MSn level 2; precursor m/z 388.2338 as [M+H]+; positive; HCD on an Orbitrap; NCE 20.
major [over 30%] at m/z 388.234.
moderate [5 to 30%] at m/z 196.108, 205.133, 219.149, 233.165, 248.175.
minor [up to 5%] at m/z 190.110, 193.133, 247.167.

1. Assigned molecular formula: C20H29N5O3
2. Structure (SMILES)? COc1ccccc1N1CCN(CCCNc2cc(=O)n(C)c(=O)n2C)CC1
3. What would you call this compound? urapidil
